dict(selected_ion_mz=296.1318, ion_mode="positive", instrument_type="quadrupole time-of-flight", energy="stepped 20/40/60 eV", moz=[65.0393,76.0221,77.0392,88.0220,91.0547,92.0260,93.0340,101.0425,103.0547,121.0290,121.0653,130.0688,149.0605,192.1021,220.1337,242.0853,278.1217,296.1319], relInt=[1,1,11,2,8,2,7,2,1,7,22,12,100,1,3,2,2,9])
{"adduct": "[M+H]+", "formula": "C15H21NO3S", "smiles": "C1CC(C)S(=O)CCN1C(=O)c1cccc(OCC)c1"}
